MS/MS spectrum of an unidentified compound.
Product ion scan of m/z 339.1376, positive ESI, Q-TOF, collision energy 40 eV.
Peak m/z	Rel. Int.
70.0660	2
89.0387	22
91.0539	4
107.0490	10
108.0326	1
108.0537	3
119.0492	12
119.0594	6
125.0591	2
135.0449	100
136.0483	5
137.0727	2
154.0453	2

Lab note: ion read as [M+H]+, so M = 339.1376 - 1.0073 = 338.1303 Da.
Formula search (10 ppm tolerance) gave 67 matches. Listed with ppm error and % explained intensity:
C14H16F2N6O2 +0.1 ppm, 100%
C16H22N2O4S +0.9 ppm, 100%
C9H17ClF2N10 +2.7 ppm, 100%
C17H18N6S -3.1 ppm, 100%
C11H17F3N6O3 -3.3 ppm, 100%
In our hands C16H22N2O4S and C17H18N6S covered the product ions equally; we went with C16H22N2O4S (+0.9 ppm, RDBE 7).
Key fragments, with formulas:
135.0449 C8H7O2+, loss of C8H16N2O2S
119.0594 C7H7N2+, loss of C9H16O4S
119.0492 C8H7O+, loss of C8H16N2O3S
107.0490 C7H7O+, loss of C9H16N2O3S
91.0539 C7H7+, loss of C9H16N2O4S; benzyl/tropylium
89.0387 C7H5+, loss of C9H18N2O4S
Substructures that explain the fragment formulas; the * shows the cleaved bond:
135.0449 *C(=O)c1cccc(CO)c1
119.0492 *Cc1cccc(C(*)=O)c1
107.0490 *c1cccc(CO)c1
91.0539 *Cc1cccc(*)c1
All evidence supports C16H22N2O4S with the connectivity O=C(c1cccc(CO)c1)N1CCCC(N2CCCS2(=O)=O)C1.
